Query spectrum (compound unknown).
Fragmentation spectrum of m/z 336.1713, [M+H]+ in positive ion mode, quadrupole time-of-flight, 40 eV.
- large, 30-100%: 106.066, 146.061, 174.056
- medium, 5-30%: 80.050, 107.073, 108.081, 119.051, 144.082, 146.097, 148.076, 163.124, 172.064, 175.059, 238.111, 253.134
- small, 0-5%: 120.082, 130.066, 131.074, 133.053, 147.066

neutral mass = 335.1634
formula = C20H21N3O2
rdbe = 12
name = N-cyclopropyl-6-methoxy-N-[1-(pyridin-3-yl)ethyl]-1H-indole-2-carboxamide
smiles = COc1ccc2cc(C(=O)N(C3CC3)C(C)c3cccnc3)[nH]c2c1
